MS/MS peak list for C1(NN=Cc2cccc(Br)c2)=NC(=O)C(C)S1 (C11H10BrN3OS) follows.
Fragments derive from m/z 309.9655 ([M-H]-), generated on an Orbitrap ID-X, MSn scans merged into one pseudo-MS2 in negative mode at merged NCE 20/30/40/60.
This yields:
BEGIN PEAKS
- 309.9646 (100.0) "C11H9BrN3OS-";
- 221.9665 (42.3) "C8H5BrN3-";
- 57.9754 (8.7) "CNS-";
- 78.9186 (4.7) "Br-";
- 129.0122 (3.8) "C4H5N2OS-";
- 194.9561 (3.6) "C7H4BrN2-";
- 41.0143 (2.4) "CHN2-"
END PEAKS
